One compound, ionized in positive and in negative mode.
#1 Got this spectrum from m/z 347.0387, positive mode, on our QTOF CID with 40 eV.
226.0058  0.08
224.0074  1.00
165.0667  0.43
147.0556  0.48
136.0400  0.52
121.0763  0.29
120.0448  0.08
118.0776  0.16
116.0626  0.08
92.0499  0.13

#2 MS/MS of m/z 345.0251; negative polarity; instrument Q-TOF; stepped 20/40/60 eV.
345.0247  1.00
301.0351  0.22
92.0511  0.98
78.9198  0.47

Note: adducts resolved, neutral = 346.0314 from 347.0387 as [M+H]+, 346.0324 from 345.0251 as [M-H]-.
Based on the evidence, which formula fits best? C16H15BrN2O2
Interpreted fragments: from the [M-H]- precursor, 301.0351 C15H14BrN2-; 92.0511 C6H6N-; 78.9198 Br-
Can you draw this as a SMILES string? O=C(O)c1cccnc1CN1CCc2cc(Br)ccc2C1
Name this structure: 2-[(6-bromo-1,2,3,4-tetrahydroisoquinolin-2-yl)methyl]pyridine-3-carboxylic acid
